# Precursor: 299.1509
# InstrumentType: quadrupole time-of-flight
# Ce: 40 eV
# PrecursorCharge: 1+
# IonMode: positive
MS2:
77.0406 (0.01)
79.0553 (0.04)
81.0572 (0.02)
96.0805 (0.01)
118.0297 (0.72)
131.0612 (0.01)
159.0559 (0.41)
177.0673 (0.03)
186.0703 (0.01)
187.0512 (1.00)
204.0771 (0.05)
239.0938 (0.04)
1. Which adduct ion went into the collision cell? [M+H]+
2. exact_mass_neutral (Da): 298.1430
3. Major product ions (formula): 239.0938 C13H11N4O+, 204.0771 C10H10N3O2+, 187.0512 C10H7N2O2+, 159.0559 C9H7N2O+, 79.0553 C6H7+
4. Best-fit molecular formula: C16H18N4O2
5. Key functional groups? amide, primary amine, benzene ring, pyrrolidine, pyrimidine
6. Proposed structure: n1c(C)[nH]c(=O)c2ccc(C(=O)N3CC4CCC4(N)C3)cc12
7. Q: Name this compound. rac-7-[(1R,5S)-1-amino-3-azabicyclo[3.2.0]heptane-3-carbonyl]-2-methyl-3,4-dihydroquinazolin-4-one
